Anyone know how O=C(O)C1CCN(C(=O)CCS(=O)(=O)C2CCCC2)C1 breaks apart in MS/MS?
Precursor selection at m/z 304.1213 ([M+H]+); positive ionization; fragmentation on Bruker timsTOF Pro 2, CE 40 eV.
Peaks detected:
116.072; 100
170.082; 72
98.061; 70
102.985; 51
142.051; 50
120.996; 36
218.049; 28
110.061; 18
Collision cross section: 170.0
